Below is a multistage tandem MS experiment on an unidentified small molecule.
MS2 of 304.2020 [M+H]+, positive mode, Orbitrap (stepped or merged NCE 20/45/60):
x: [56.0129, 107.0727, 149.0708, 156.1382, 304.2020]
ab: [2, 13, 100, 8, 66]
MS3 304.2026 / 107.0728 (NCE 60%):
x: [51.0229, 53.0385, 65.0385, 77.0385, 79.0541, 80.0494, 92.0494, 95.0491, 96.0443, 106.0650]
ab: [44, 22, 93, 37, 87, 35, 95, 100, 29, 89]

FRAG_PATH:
C17H26N3O2+, minus C10H17N2O2 gives C7H9N+
FORMULA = C17H25N3O2
SMILES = Cc1cncc(CNC(=O)N2CCCC3(CCOCC3)C2)c1
